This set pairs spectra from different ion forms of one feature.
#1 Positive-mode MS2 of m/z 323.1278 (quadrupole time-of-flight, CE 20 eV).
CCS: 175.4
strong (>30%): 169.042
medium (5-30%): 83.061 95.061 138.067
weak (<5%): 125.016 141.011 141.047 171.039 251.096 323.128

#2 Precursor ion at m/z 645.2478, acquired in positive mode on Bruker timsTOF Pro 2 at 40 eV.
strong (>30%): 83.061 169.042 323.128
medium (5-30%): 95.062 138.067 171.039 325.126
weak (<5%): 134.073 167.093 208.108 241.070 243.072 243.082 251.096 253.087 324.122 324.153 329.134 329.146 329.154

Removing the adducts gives 322.1205 from 323.1278 as [M+H]+, 322.1203 from 645.2478 as [2M+H]+.
- What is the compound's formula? C15H19ClN4O2
- Dominant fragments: from the [2M+H]+ precursor, 169.042 C9H10ClO+; 138.067 C6H8N3O+; 95.062 C5H7N2+; 83.061 C4H7N2+
- Please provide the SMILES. CCOc1cc(Cl)ccc1CNC(=O)NCc1cnn(C)c1
